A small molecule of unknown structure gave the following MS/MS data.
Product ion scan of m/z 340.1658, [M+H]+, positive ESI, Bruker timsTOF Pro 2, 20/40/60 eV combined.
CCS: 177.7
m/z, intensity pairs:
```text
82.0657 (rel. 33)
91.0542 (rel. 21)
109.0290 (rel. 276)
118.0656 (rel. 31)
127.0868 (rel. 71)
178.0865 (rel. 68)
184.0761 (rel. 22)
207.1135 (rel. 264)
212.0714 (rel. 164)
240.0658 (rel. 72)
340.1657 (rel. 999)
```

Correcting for [M+H]+, the parent compound comes out at 340.1658 - 1.0073 = 339.1585 Da.
Against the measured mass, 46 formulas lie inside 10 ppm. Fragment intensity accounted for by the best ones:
C19H21N3O3 +0.7 ppm, 100%
C9H19F2N9O3 +1.9 ppm, 97%
C14H22ClN7O +3.2 ppm, 98%
C12H18FN9O2 +5.2 ppm, 93%
Given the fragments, C19H21N3O3 is the most plausible formula (+0.7 ppm; RDBE 11).
Diagnostic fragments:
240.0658 C14H10NO3+, loss of C5H12N2
212.0714 C13H10NO2+, loss of C6H12N2O
207.1135 C11H15N2O2+, loss of C8H7NO
178.0865 C10H12NO2+, loss of C9H10N2O
127.0868 C6H11N2O+, loss of C13H11NO2
118.0656 C8H8N+, loss of C11H14N2O3
109.0290 C6H5O2+, loss of C13H17N3O
82.0657 C5H8N+, loss of C14H14N2O3
Which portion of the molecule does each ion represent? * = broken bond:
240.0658 *C(=O)c1occc1CN1C(=O)Cc2ccccc21
212.0714 *c1occc1CN1C(=O)Cc2ccccc21
207.1135 *Cc1ccoc1C(=O)N1CCC(CN)C1
127.0868 *C(=O)N1CCC(CN)C1
The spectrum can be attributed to 1-({2-[3-(aminomethyl)pyrrolidine-1-carbonyl]furan-3-yl}methyl)-2,3-dihydro-1H-indol-2-one, C19H21N3O3, NCC1CCN(C(=O)c2occc2CN2C(=O)Cc3ccccc32)C1.
